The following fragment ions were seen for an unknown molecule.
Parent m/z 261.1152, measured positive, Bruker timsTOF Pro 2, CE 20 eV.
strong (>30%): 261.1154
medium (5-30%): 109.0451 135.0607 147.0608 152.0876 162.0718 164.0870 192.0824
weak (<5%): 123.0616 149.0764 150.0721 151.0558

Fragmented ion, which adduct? [M+H]+. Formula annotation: C13H13FN4O. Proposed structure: O=C(Cn1ccnn1)NC1(c2cccc(F)c2)CC1.
